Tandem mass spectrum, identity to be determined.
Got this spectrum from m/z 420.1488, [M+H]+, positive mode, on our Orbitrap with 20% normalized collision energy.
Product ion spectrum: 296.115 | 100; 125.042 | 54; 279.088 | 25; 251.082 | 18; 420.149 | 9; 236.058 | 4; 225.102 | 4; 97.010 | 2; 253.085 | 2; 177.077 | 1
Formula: C22H21N5O2S
Smiles: CCC(NC(=O)c1nnn(-c2ccccc2OC)c1-c1ccccn1)c1cccs1
